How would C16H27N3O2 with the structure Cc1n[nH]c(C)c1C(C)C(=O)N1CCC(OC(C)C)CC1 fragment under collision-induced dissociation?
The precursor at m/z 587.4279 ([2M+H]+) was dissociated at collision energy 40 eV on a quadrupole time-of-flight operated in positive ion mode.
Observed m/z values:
294.218 (999, C16H28N3O2+), 234.160 (270, C13H20N3O+), 123.092 (183, C7H11N2+), 144.139 (100, C8H18NO+), 151.086 (88, C8H11N2O+), 84.080 (31, C5H10N+)
CCS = 254.7
